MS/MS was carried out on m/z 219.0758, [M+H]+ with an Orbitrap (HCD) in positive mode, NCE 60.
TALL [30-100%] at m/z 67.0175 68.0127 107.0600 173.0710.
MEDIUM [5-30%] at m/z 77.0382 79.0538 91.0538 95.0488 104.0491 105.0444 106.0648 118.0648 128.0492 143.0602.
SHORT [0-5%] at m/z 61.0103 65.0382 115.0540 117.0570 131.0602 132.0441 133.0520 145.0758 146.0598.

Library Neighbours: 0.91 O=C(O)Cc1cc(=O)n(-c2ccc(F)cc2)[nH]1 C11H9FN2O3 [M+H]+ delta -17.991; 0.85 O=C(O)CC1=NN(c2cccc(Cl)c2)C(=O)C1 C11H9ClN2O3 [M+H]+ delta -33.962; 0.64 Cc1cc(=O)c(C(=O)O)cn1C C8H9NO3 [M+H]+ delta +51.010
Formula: C11H10N2O3
Fragments: 173.0710 C10H9N2O+, 118.0648 C8H8N+, 106.0648 C7H8N+, 68.0127 C3H2NO+, 67.0175 C4H3O+
Rdbe: 8
Smiles: O=C(O)CC1=NN(c2ccccc2)C(=O)C1
